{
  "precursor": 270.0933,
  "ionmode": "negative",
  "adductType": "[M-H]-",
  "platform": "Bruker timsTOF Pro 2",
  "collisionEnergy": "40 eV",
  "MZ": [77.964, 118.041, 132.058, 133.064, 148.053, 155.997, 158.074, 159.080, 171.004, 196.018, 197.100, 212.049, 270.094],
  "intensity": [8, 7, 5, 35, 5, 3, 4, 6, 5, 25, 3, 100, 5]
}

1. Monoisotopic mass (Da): 271.0991
2. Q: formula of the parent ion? C11H16N3O3S-
3. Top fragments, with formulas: 196.018 C7H6N3O2S-
4. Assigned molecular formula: C11H17N3O3S
5. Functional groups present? methoxy; aniline nitrogen; sulfonamide; pyridine
6. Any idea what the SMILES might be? COC1CC(N(C)c2ccc(S(N)(=O)=O)cn2)C1
